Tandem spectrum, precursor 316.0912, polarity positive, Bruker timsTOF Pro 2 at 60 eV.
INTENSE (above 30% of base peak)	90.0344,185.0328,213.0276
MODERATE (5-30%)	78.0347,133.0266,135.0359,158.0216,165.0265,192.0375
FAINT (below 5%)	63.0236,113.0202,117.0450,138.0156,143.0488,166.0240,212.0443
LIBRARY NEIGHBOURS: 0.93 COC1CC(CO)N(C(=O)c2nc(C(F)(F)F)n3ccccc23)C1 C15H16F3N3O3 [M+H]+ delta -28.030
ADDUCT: [M+H]+
NEUTRAL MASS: 315.0831
FORMULA: C13H12F3N3O3
FRAGMENTS: 213.0276 C9H4F3N2O+, 212.0443 C11H6N3O2+, 185.0328 C8H4F3N2+
SMILES: O=C(NC1COCC1O)c1nc(C(F)(F)F)n2ccccc12
